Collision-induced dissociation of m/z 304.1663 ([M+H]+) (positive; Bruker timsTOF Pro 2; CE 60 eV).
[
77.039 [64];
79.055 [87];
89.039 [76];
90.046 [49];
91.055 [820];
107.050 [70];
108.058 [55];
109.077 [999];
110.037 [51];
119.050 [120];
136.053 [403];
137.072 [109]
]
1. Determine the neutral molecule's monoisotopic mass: 303.1583
2. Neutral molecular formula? C16H21N3O3
3. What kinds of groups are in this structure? amide; phenol; methoxy; benzene ring; pyrazole
4. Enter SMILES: COc1cc(CCNC(=O)Cc2c(C)n[nH]c2C)ccc1O
